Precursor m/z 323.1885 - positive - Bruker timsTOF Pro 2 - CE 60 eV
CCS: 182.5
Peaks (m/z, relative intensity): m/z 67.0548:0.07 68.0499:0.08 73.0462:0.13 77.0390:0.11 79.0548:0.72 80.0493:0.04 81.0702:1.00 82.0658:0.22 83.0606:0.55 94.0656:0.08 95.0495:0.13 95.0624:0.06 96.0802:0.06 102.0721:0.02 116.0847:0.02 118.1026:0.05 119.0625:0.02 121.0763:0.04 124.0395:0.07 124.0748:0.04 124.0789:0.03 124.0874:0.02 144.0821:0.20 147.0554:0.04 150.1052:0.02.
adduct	[M+H]+
formula	C16H23FN4O2
smiles	CN1C(=O)CC(C(=O)N2CCC(CF)CC2)C1c1ccnn1C
